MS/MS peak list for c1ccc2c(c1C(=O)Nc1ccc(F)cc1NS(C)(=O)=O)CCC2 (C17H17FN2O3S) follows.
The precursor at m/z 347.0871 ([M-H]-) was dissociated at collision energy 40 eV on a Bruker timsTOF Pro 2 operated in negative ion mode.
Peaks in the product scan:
> 63.9616;4
> 78.9852;31
> 151.0311;40
> 249.0829;2
> 251.0993;83
> 252.0833;3
> 267.0937;13
> 269.1090;100
> 347.0882;5
Ion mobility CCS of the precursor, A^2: 189.2
